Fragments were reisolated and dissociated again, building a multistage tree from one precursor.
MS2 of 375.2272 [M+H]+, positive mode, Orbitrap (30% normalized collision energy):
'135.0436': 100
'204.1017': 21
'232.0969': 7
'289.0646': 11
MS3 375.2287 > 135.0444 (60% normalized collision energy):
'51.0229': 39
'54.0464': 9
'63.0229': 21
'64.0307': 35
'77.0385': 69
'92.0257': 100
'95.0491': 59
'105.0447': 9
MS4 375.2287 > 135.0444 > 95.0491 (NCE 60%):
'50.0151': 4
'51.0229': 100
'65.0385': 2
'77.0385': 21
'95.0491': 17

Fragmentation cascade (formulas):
C21H31N2O4+ -(C13H24N2O2)-> C8H7O2+ -(C2O)-> C6H7O+
{"formula": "C21H30N2O4", "smiles": "C1CC(CNC(=O)C2CCCN2C(=O)c2ccc(OC)cc2)C(C(C)C)O1"}
